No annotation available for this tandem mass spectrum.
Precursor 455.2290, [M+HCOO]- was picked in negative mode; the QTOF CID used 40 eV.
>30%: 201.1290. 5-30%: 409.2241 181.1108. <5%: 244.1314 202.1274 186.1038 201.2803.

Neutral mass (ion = [M+HCOO]-): 455.2290 - 44.9982 = 410.2308 Da.
Accurate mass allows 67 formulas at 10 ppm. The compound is C23H30N4O3 (-2.4 ppm, 11 rings plus double bonds).
Fragments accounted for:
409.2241 C23H29N4O3-, loss of formic acid from the adduct (CH2O2)
201.1290 C14H17O-, loss of C10H14N4O4
181.1108 C8H13N4O-, loss of C16H18O4
Likely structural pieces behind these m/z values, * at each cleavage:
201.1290 *C1CC12CCOc1ccc(C(C)C)cc12
181.1108 *NC1CCc2nc(COC)nn2C1
Taken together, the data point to COCc1nc2n(n1)CC(NC(=O)C1CC13CCOc1ccc(C(C)C)cc13)CC2 (C23H30N4O3).
